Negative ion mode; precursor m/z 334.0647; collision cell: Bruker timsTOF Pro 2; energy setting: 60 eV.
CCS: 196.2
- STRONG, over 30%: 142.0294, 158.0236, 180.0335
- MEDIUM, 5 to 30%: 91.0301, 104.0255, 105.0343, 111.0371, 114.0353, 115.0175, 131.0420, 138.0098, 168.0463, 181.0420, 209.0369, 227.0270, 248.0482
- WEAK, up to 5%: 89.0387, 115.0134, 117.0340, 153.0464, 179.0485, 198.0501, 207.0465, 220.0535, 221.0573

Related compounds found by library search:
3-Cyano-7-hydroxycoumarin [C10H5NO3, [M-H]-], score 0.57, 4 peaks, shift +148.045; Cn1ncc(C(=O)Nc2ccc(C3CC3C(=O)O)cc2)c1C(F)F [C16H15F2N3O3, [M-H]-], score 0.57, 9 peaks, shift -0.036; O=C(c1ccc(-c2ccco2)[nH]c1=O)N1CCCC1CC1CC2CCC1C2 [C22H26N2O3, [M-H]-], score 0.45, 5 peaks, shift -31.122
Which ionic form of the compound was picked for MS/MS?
[M-H]-
Formula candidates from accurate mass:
C15H11F2N3O4 (+0.6 ppm), C19H14NO3P (+2.5 ppm), C14H9N9S (+5.4 ppm), C10H17F3NO6P (-7.7 ppm), C17H18ClNO2S (-8.1 ppm); 91 CHNOPSFCl formulas within 10 ppm
Determine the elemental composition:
C15H11F2N3O4
Fragment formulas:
158.0236 C9H4NO2-; 142.0294 C9H4NO-; 91.0301 C5H3N2-
Compound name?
5-[5-(difluoromethyl)-1-methyl-1H-pyrazole-4-amido]-1-benzofuran-2-carboxylic acid
Q: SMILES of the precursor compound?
Cn1ncc(C(=O)Nc2ccc3oc(C(=O)O)cc3c2)c1C(F)F
